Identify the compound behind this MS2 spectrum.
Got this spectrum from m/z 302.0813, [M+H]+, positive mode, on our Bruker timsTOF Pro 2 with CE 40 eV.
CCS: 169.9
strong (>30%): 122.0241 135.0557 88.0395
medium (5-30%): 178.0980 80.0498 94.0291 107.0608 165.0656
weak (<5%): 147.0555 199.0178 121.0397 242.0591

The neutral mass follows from [M+H]+ as 302.0813 - 1.0073 = 301.0740 Da.
Formula: C11H15N3O5S, +2.6 ppm, RDBE 6 (one of 51 candidates at 10 ppm).
Candidate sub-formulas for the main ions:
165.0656 C8H9N2O2+, loss of C3H7NO3S
135.0557 C7H7N2O+, loss of C4H9NO4S
107.0608 C6H7N2+, loss of C5H9NO5S
88.0395 C3H6NO2+, loss of C8H10N2O3S
80.0498 C5H6N+, loss of C6H10N2O5S
Fragment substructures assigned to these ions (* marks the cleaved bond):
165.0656 *OCCNC(=O)c1ccc(*)nc1
135.0557 *CNC(=O)c1ccc(*)nc1
80.0498 *c1ccc(*)nc1
So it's CNS(=O)(=O)c1ccc(C(=O)NCCOC(C)=O)cn1, which fits C11H15N3O5S.
